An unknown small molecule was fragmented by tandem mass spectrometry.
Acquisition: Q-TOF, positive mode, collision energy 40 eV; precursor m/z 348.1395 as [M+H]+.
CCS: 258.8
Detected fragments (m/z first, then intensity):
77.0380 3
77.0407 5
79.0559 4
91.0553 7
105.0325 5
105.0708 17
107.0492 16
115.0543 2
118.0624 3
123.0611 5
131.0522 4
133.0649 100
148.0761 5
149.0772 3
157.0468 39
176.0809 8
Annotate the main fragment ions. 157.0468 C8H7F2O+, 148.0761 C9H10NO+, 133.0649 C9H9O+, 107.0492 C7H7O+, 105.0325 C7H5O+. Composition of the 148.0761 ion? C9H10NO+. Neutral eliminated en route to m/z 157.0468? C11H13NO2. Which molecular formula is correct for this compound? C19H19F2NO3. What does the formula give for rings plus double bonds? 10. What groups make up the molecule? amide, alcohol, benzene ring. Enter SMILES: O=C(CCc1ccc(OC(F)F)cc1)NC1c2ccccc2CC1O.
